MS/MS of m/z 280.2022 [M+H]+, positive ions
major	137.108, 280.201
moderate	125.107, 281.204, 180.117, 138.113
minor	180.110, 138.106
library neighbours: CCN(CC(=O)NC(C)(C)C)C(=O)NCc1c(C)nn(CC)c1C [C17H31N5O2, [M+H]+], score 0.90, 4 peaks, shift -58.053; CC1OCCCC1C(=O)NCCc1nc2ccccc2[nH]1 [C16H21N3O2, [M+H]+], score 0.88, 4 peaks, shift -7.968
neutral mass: 279.1947
candidate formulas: C15H25N3O2 (+0.9 ppm), C12H26FN3O3 (-3.2 ppm), C8H22FN9O (+6.4 ppm), C13H24F3N3 (+9.6 ppm); 8 CHNOPSFCl formulas within 10 ppm
formula: C15H25N3O2
fragments: 137.108 C8H13N2+, 125.107 C7H13N2+
smiles: c1(CNC(=O)C(C)(O)C2CCC2)c(C)nn(CC)c1C
instrument: Bruker timsTOF Pro 2
collision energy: 20 eV
ccs: 168.4
